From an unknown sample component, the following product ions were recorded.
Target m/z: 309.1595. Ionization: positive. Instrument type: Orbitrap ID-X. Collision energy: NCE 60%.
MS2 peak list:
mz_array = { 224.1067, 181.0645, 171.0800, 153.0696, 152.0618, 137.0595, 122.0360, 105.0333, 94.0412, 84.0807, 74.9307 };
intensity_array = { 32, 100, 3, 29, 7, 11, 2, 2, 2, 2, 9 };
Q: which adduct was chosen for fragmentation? [M+H]+. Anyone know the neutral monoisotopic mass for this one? 308.1525. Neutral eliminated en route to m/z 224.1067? C4H7NO. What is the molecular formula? C19H20N2O2. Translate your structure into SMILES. CCC1C(=O)NCCN1C(=O)c1ccc(-c2ccccc2)cc1. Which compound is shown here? 4-(biphenyl-4-ylcarbonyl)-3-ethylpiperazin-2-one.
